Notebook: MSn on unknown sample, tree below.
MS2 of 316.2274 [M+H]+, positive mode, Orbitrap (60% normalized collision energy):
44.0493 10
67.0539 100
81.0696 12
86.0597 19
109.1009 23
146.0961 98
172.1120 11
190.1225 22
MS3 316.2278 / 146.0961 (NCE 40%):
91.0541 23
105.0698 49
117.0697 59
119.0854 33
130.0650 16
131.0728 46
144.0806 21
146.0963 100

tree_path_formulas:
C20H30NO2+, minus C10H18O2 gives C10H12N+
1. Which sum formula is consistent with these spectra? C20H29NO2
2. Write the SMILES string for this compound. OC(COCC1CC2CCC1C2)CN1CCc2ccccc2C1
